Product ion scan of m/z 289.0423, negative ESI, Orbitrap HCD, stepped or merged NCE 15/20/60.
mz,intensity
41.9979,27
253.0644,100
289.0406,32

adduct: [M+Cl]-
formula: C11H14N2O3S
fragments: 253.0644 C11H13N2O3S-, 41.9979 CNO-
diagnostic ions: 41.9979 = cyanate
groups: amide, sulfonamide, benzene ring
smiles: Cc1ccc(S(=O)(=O)NC2CC2)cc1C(N)=O
